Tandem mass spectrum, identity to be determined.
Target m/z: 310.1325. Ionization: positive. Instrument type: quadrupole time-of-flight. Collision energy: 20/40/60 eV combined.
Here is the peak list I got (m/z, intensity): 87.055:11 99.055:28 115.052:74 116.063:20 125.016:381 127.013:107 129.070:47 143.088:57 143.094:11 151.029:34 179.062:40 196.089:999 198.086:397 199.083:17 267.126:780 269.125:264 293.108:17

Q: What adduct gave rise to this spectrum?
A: [M+H]+
Q: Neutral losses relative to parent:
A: CHNO (isocyanic acid) to 267.126
Q: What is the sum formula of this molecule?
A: C15H20ClN3O2
Q: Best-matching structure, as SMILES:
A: CN(CC(=O)N1CCCC1Cc1ccccc1Cl)C(N)=O
